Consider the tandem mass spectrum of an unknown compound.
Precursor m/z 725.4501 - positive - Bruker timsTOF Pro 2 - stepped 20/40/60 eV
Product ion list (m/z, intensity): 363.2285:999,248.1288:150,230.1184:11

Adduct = [2M+H]+
Formula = C20H30N2O4
Smiles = CC1CN(Cc2ccc(C(=O)N3CC(C)OC(CO)C3)cc2)CC(C)O1
